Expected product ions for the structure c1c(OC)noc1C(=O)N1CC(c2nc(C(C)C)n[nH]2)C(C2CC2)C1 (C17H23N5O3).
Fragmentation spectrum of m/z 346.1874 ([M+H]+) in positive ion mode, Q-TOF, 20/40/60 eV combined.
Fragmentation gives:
112.087	56
125.095	24
126.019	152
138.103	39
150.103	44
162.103	43
176.119	64
188.119	38
189.124	27
190.133	30
191.134	42
192.150	133
204.150	127
235.109	28
247.156	35
346.188	999
CCS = 183.8
